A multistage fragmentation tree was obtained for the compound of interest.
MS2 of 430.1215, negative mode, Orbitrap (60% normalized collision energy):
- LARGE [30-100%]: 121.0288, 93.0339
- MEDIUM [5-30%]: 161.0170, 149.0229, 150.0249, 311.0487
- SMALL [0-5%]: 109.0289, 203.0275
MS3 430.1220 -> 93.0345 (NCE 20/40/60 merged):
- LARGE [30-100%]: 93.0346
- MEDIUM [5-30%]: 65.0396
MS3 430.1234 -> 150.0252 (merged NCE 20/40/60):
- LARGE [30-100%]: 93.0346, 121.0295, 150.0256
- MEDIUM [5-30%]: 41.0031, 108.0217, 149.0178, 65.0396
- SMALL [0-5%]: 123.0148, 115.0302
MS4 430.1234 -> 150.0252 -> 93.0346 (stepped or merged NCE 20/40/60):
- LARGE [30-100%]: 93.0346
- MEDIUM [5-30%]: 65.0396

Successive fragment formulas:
C24H20N3O3S- -(C18H15N3O2S)-> C6H5O-
C24H20N3O3S- -(C17H14NO3)-> C7H6N2S-
ADDUCT: [M-H]-
FORMULA: C24H21N3O3S
SMILES: N#Cc1c(NC(=O)C2COc3ccccc3O2)sc2c1CCN(Cc1ccccc1)C2
